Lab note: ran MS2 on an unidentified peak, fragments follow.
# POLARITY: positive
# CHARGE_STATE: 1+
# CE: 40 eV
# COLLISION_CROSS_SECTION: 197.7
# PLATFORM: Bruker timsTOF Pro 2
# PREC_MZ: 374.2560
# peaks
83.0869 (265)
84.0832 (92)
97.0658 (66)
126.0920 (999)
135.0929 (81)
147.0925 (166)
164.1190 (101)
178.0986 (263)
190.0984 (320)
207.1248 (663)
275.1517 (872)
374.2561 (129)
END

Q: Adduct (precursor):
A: [M+H]+
Q: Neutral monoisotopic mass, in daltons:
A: 373.2478
Q: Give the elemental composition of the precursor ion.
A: C20H32N5O2+
Q: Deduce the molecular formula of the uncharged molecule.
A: C20H31N5O2
Q: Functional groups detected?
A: amide; urea; piperidine; pyrrolidine; imidazole
Q: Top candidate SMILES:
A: N1(C(=O)N2CC(CNC(=O)C3CC3)C(c3cncn3C)C2)CCC(C)CC1
